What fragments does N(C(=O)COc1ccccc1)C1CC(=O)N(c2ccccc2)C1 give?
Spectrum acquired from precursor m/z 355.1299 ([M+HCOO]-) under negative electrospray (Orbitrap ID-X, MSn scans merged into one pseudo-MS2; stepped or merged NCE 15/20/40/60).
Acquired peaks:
over 30%: 92.0505 [C6H6N-], 93.0344 [C6H5O-], 150.0558 [C8H8NO2-], 309.1235 [C18H17N2O3-]
5 to 30%: 44.9976
up to 5%: 158.0609 [C10H8NO-], 209.1080, 251.1186 [C16H15N2O-]
